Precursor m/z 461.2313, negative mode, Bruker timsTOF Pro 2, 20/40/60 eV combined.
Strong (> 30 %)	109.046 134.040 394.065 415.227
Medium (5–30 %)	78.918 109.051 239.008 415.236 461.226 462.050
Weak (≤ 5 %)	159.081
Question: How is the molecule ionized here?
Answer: [M+HCOO]-
Question: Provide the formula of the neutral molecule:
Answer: C21H29FN6O2
Question: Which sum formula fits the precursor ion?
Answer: C22H30FN6O4-
Question: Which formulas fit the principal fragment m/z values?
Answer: 415.227 C21H28FN6O2-; 134.040 C8H5FN-; 109.046 C7H6F-
Question: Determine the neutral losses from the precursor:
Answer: CH2O2 (formic acid from the adduct) to 415.227
Question: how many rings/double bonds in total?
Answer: 10
Question: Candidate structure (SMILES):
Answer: Cc1nnnn1C(Cc1ccc(F)cc1)C(=O)N1CCC(C(=O)N(C)C(C)C)CC1
